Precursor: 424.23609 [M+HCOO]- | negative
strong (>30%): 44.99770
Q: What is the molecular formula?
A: C22H29N5O
Q: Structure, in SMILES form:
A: O=C(CC1CCc2ccccc2C1)N1CCC(c2nnc3n2CCNC3)CC1
Q: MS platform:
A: Orbitrap ID-X
Q: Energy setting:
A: 15% (normalized)
